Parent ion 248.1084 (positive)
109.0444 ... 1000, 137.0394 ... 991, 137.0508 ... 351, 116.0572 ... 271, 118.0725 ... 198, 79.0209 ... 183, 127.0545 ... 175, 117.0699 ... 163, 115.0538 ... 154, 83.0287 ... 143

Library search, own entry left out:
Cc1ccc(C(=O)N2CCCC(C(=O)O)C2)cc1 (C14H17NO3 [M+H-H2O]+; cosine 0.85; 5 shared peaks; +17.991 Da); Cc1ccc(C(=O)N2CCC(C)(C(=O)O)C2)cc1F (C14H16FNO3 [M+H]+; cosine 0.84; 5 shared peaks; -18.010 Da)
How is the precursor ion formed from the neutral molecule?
[M+H-H2O]+
Chemical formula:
C14H16FNO3
Substructure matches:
carboxylic acid, amide, benzene ring, piperidine, aryl fluoride
Annotated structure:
Cc1cc(C(=O)N2CCCC(C(=O)O)C2)ccc1F
Instrument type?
Orbitrap ID-X
Collision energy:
60% (normalized)
